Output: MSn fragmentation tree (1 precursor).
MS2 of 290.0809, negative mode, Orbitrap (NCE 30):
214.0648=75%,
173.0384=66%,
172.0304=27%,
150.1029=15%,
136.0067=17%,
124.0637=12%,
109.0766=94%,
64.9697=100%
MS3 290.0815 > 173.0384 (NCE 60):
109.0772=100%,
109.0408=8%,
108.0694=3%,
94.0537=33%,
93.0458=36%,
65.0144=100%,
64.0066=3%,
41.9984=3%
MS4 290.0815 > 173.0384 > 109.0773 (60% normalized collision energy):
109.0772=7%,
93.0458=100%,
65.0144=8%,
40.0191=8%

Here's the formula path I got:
C10H16N3O5S- -(C4H7NO3)-> C6H9N2O2S- -(O2S)-> C6H9N2-
1. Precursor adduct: [M-H]-
2. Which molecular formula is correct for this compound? C10H17N3O5S
3. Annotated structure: COCC(NS(=O)(=O)c1cnc(C(C)C)[nH]1)C(=O)O
